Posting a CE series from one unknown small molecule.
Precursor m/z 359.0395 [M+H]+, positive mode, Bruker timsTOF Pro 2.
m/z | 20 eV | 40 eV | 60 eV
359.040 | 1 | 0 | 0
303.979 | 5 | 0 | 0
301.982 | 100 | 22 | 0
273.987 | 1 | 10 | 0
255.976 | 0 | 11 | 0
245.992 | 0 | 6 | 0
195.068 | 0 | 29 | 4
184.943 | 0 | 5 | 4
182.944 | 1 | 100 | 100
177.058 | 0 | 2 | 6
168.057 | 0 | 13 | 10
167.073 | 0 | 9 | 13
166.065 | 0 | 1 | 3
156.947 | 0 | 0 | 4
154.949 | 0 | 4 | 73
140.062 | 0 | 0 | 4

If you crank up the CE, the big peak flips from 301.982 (C14H9BrNO2+) to 182.944 (C7H4BrO+).
Fragment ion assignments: 301.982 C14H9BrNO2+, 255.976 C13H7BrN+, 195.068 C13H9NO+, 182.944 C7H4BrO+, 167.073 C12H9N+, 154.949 C6H4Br+. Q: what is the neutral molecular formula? C17H15BrN2O2. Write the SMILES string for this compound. O=C(Nc1cccc(C(=O)NC2CC2)c1)c1cccc(Br)c1.
